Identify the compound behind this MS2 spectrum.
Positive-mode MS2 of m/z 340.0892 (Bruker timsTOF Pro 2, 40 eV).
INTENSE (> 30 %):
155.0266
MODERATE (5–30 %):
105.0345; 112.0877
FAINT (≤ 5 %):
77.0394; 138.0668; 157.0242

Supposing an [M+H]+ ion, M works out to 340.0892 - 1.0073 = 339.0819 Da.
Of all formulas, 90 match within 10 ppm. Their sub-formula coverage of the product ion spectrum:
C12H13N5O7 +1.3 ppm, 100%
C13H17N5O2S2 -1.3 ppm, 100%
C11H11F2N9S -2.1 ppm, 100%
C15H18ClN3O2S +3.2 ppm, 98%
The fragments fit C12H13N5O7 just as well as C15H18ClN3O2S, but the true formula is C15H18ClN3O2S (+3.2 ppm, RDBE 8).
Interpretation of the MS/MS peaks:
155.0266 C6H7N2OS+, loss of C9H12ClNO
138.0668 C6H8N3O+, loss of C9H11ClOS
112.0877 C5H10N3+, loss of C10H9ClO2S
105.0345 C7H5O+, loss of C8H14ClN3OS
77.0394 C6H5+, loss of C9H14ClN3O2S; phenyl
Suggested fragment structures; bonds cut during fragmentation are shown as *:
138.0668 *C(=O)Nc1cc(C)nn1C
112.0877 *Nc1cc(C)nn1C
105.0345 *c1ccc(OC)c(*)c1
The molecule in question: 2-{[(3-chloro-4-methoxyphenyl)methyl]sulfanyl}-N-(1,3-dimethyl-1H-pyrazol-5-yl)acetamide (C15H18ClN3O2S), SMILES COc1ccc(CSCC(=O)Nc2cc(C)nn2C)cc1Cl.
